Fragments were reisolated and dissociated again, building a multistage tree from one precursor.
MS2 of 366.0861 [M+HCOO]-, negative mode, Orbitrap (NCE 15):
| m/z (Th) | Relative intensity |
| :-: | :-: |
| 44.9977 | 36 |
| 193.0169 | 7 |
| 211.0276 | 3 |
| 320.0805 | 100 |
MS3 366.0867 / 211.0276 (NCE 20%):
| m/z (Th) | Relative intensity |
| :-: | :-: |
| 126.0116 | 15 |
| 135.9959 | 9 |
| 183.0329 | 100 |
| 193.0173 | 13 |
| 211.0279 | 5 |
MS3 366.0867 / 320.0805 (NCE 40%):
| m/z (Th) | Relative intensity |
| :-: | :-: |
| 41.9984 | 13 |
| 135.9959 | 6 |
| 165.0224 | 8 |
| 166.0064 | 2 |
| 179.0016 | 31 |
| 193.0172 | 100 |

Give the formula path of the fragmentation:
C16H17ClN3O5-, minus CH2O2 gives C15H15ClN3O3-
FORMULA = C15H16ClN3O3
SMILES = O=C(Cn1cnc2cc(Cl)ccc2c1=O)NCC1CCCO1
